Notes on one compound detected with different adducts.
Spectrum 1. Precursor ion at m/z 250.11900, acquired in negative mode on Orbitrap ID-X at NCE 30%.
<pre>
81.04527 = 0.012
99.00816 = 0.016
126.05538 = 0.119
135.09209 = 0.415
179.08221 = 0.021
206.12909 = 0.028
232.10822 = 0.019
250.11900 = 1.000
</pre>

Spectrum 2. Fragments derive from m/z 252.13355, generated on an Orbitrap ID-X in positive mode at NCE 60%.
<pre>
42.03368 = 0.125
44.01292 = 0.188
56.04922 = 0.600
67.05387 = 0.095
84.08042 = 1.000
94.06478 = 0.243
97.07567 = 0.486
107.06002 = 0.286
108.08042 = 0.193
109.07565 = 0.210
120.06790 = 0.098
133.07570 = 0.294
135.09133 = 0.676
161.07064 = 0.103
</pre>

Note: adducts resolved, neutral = 251.1263 from 250.11900 as [M-H]-, 251.1263 from 252.13355 as [M+H]+.
Q: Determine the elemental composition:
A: C12H17N3O3
Q: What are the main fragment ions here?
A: from the [M+H]+ precursor, 135.09133 C8H11N2+, 133.07570 C8H9N2+, 97.07567 C5H9N2+, 84.08042 C5H10N+, 56.04922 C3H6N+
Q: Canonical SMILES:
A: CCN1C(=O)CC(C(=O)O)C1c1cnn(C)c1C
